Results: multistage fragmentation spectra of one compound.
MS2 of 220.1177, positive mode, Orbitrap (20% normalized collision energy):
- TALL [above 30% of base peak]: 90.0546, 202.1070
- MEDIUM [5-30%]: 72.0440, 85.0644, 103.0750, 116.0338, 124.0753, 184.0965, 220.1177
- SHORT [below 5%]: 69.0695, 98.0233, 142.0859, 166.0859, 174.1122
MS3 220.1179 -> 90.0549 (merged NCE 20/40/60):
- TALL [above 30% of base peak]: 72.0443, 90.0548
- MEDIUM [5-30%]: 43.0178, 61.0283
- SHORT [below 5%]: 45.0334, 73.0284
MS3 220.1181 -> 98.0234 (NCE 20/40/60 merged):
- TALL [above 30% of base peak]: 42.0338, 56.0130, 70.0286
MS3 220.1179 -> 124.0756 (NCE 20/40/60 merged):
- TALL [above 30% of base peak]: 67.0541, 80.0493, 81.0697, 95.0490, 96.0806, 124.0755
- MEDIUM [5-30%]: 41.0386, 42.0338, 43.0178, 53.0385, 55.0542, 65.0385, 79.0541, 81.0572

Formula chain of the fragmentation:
C9H18NO5+ -(C6H10O3)-> C3H8NO2+
C9H18NO5+ -(C5H14O3)-> C4H4NO2+
C9H18NO5+ -(C2H8O4)-> C7H10NO+
Q: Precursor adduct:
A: [M+H]+
Q: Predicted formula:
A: C9H17NO5
Q: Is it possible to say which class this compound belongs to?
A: Organooxygen compounds / Alcohols and polyols
Q: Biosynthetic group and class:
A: Amino acids and Peptides / Small peptides
Q: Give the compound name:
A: pantothenic acid
Q: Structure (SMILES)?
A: CC(C)(CO)C(O)C(=O)NCCC(=O)O
